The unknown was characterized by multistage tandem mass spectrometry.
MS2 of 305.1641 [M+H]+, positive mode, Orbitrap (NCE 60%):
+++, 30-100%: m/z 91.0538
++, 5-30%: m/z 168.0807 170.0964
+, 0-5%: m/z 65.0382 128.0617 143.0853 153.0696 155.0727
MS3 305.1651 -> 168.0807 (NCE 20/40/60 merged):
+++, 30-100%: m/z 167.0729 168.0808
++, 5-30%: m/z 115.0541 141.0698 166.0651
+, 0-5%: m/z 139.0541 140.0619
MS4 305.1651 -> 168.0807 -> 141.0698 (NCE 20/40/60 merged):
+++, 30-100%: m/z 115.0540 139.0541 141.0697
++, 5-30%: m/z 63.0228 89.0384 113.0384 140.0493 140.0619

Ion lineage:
C20H21N2O+ -(C8H11NO)-> C12H10N+ -(CHN)-> C11H9+
Formula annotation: C20H20N2O
What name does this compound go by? N-benzyl-3-phenyl-2-(1H-pyrrol-1-yl)propanamide
SMILES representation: O=C(NCc1ccccc1)C(Cc1ccccc1)n1cccc1
